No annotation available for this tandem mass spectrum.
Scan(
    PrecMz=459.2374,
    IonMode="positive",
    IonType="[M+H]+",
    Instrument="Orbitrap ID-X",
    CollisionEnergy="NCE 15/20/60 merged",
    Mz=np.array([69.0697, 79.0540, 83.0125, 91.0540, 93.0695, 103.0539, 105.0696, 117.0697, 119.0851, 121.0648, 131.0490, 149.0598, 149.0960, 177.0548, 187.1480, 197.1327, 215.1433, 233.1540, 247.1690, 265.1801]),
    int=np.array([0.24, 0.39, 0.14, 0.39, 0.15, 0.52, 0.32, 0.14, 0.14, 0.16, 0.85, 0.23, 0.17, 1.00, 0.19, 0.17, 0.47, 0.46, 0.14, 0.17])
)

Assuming [M+H]+, subtracting the adduct gives 459.2374 - 1.0073 = 458.2301 Da for the neutral.
Note: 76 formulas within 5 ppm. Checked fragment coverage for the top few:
C24H36F2O4S -0.2 ppm, 100%
C26H34O7 -0.7 ppm, 100%
C20H35N4O6P +1.5 ppm, 100%
C19H34N6O5S -2.2 ppm, 100%
Tie-break: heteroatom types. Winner C26H34O7 (-0.7 ppm, RDBE 10); runner-up C24H36F2O4S needs more element kinds.
Annotated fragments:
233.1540 C15H21O2+, loss of C11H14O5
215.1433 C15H19O+, loss of C11H16O6
177.0548 C10H9O3+, loss of C16H26O4
131.0490 C9H7O+, loss of C17H28O6
103.0539 C8H7+, loss of C18H28O7
91.0540 C7H7+, loss of C19H28O7
79.0540 C6H7+, loss of C20H28O7
Cleaved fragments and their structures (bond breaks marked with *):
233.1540 *C1CCC2(CO2)C(C2(C)OC2CC=C(C)C)C1*
177.0548 *C(=O)C=CC=CC=CC=CC(=O)O
103.0539 *C=CC=CC=CC=C*
Confirmed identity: fumagillin, C26H34O7, COC1C(OC(=O)C=CC=CC=CC=CC(=O)O)CCC2(CO2)C1C1(C)OC1CC=C(C)C
Assign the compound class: Lipids and lipid-like molecules > Fatty Acyls > Fatty acids and conjugates
Commonly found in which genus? Aspergillus
